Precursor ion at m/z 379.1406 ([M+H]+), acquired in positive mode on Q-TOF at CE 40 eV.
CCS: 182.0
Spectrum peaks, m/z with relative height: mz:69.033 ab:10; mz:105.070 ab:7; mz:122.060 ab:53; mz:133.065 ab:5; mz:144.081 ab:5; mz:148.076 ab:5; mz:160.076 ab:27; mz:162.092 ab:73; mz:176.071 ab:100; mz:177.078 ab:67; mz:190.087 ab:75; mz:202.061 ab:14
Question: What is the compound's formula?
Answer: C20H18N4O4
Question: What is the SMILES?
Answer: O=C(COc1ccc(N2CCCC2=O)cc1)Nc1cccc(-c2nnco2)c1
